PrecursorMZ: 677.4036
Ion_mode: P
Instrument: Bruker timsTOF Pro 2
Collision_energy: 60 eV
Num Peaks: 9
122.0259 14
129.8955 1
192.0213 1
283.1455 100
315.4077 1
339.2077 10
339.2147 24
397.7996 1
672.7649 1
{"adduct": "[2M+H]+", "neutral_mass": "338.1994", "formula": "C21H26N2O2", "rdbe": "10", "groups": "amide, benzene ring, pyridine, pyrrolidine", "smiles": "C(=O)(c1ccc(OCC(C)C)nc1)N1CCC(c2ccccc2)C1C"}
